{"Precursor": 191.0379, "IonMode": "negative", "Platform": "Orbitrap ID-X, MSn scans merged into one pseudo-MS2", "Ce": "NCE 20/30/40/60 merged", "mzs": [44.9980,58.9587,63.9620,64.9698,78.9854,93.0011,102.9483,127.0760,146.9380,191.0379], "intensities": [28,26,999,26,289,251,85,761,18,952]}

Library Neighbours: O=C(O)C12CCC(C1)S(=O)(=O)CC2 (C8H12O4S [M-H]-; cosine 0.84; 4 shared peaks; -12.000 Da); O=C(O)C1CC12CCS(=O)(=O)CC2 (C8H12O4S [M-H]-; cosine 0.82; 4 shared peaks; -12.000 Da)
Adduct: [M-H]-
Formula: C7H12O4S
Smiles: CC1CC(C(=O)O)CCS1(=O)=O
